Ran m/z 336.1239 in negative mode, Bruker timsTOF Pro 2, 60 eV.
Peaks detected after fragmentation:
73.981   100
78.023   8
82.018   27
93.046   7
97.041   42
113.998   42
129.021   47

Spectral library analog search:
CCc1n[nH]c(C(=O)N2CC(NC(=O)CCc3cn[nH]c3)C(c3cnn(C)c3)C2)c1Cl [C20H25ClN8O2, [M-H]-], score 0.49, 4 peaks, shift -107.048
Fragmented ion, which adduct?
[M-H]-
Determine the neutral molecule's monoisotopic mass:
337.1306
Candidate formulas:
C15H20ClN5O2 (+1.9 ppm), C15H22F3NO2S (-3.4 ppm), C16H15N7O2 (+7.3 ppm), C12H24ClN5O2S (-8.1 ppm); 56 CHNOPSFCl formulas within 10 ppm
Elemental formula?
C15H20ClN5O2
Report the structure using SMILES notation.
CCc1n[nH]c(C(=O)NC2CCCC2Oc2cnn(C)c2)c1Cl
